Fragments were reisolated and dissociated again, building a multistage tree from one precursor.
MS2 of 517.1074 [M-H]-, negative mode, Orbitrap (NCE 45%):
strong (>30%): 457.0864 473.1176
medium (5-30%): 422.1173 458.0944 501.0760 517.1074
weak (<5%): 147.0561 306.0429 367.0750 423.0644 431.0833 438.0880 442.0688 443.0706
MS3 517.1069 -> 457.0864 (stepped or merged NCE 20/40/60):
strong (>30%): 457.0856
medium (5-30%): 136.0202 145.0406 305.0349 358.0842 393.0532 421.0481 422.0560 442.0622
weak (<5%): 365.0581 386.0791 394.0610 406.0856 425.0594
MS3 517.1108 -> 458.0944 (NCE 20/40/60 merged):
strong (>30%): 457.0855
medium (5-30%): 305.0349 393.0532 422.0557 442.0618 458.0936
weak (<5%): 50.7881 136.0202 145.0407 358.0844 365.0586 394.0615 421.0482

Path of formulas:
C27H19ClFN4O4- -(C2H4O2)-> C25H15ClFN4O2-
FORMULA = C27H20ClFN4O4
SMILES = c1(F)cccc(OC)c1C1=NCc2cnc(Nc3ccc(C(=O)O)c(OC)c3)nc2-c2ccc(Cl)cc21
NAME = Alisertib
